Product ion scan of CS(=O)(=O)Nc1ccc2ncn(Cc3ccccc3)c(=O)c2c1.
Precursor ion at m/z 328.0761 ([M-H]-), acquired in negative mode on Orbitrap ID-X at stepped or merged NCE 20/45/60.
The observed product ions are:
328.0760 : 100
159.0439 : 55
158.0361 : 54
237.0216 : 47
249.0912 : 18
250.0989 : 14
115.0302 : 11
76.9702 : 10
